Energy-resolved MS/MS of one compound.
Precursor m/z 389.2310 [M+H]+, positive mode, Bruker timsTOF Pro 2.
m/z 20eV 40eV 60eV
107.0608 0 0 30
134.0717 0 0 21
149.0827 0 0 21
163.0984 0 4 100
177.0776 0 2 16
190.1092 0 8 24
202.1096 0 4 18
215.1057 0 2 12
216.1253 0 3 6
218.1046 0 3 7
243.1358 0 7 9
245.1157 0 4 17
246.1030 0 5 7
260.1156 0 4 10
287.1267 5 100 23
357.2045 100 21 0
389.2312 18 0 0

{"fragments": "357.2045 C18H25N6O2+; 287.1267 C13H15N6O2+; 245.1157 C11H13N6O+; 177.0776 C8H9N4O+", "formula": "C19H28N6O3", "smiles": "COCCn1c(=O)c2c(nc(-n3nc(C)cc3C)n2CCC(C)C)n(C)c1=O"}
